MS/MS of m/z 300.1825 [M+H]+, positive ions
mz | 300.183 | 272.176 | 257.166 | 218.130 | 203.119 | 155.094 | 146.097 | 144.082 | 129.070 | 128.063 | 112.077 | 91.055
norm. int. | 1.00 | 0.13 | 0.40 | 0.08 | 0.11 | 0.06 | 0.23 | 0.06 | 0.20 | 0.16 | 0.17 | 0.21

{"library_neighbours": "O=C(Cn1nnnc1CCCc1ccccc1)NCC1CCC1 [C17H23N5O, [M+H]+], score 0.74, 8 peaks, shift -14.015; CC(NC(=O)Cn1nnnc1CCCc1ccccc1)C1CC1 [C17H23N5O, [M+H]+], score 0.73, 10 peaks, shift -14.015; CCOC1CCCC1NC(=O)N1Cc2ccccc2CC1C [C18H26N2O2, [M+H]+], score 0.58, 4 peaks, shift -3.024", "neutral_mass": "299.1746", "formula": "C16H21N5O", "fragments": "155.094 C6H11N4O+; 112.077 C6H10NO+; 91.055 C7H7+", "diagnostic_ions": "91.055 = benzyl/tropylium", "groups": "amide, benzene ring", "smiles": "O=C(Cn1nnnc1CCCc1ccccc1)NCC1CC1", "instrument": "Bruker timsTOF Pro 2", "collision_energy": "20/40/60 eV combined", "ccs": "173.9"}
